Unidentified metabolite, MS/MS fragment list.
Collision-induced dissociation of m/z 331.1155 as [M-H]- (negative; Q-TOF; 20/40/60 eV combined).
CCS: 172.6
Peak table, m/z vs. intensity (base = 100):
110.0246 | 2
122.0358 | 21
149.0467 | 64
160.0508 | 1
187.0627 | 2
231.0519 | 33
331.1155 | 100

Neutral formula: C14H16N6O4
Known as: 1-[3-({2-oxo-1H,2H,3H-imidazo[4,5-b]pyridin-5-yl}carbamoyl)propanoyl]azetidine-3-carboxamide
Resolved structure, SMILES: NC(=O)C1CN(C(=O)CCC(=O)Nc2ccc3[nH]c(=O)[nH]c3n2)C1
